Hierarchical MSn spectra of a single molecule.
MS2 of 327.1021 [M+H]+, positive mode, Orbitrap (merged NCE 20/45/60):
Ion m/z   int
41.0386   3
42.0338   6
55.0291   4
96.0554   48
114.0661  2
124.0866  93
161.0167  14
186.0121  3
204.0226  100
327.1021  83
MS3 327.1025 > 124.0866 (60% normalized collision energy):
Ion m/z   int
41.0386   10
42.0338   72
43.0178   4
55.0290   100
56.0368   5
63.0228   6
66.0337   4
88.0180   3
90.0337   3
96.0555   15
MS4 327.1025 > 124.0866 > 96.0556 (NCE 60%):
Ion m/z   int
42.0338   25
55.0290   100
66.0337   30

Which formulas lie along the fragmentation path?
C15H15N6OS+ -(C9H5N3OS)-> C6H10N3+ -(C2H4)-> C4H6N3+
Question: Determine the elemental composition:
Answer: C15H14N6OS
Question: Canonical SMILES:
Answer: CCn1nc(C)c(Cn2cnc3c(sc4ncccc43)c2=O)n1
